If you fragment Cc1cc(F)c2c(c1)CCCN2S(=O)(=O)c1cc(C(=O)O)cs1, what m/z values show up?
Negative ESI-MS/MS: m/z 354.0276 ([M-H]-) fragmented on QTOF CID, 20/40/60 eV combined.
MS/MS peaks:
80.9814 15
160.0570 13
162.0729 11
164.0882 100
226.0696 3
228.0501 29
354.0265 3
